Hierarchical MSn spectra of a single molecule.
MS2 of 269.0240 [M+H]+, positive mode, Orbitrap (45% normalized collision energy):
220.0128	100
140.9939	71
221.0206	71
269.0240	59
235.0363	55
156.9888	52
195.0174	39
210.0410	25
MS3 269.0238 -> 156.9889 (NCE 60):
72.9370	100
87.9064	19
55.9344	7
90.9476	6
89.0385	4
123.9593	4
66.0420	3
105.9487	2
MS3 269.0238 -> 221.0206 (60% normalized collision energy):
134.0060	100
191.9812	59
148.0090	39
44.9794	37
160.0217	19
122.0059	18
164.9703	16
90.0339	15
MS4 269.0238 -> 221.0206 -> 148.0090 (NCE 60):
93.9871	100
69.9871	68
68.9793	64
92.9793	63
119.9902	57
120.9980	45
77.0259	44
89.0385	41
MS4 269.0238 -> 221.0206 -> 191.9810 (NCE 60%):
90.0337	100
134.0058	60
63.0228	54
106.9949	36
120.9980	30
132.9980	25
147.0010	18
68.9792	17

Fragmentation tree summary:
C11H13N2S3+ -(CH4S)-> C10H9N2S2+ -(C2H5)-> C8H4N2S2+
Neutral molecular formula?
C11H12N2S3
Top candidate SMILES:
CSc1nc2sc3c(c2c(=S)[nH]1)CCCC3
